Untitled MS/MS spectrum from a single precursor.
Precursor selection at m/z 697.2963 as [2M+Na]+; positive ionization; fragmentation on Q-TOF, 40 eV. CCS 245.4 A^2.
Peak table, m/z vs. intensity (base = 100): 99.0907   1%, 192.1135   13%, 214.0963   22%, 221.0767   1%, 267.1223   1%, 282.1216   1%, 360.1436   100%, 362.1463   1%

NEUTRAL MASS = 337.1539
PRECURSOR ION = C36H38N10NaO4+
FRAGMENTS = 360.1436 C18H19N5NaO2+, 214.0963 C12H12N3O+, 192.1135 C10H14N3O+
FORMULA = C18H19N5O2
RDBE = 12
GROUPS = amide, tertiary amine, benzene ring, piperazine
SMILES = O=C(c1ccc[nH]1)N1CCN(Cc2nc(-c3ccccc3)no2)CC1
NAME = 1-[(3-phenyl-1,2,4-oxadiazol-5-yl)methyl]-4-(1H-pyrrole-2-carbonyl)piperazine
